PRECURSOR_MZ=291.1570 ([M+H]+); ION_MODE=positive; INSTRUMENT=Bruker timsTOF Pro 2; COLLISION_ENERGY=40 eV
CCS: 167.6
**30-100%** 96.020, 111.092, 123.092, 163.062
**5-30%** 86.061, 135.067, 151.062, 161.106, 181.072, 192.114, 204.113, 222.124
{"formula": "C13H18N6O2", "smiles": "Cc1nn(C)c(C)c1C1OCCC1NC(=O)c1nc[nH]n1", "name": "N-[(2R,3S)-2-(1,3,5-trimethyl-1H-pyrazol-4-yl)oxolan-3-yl]-1H-1,2,4-triazole-3-carboxamide"}
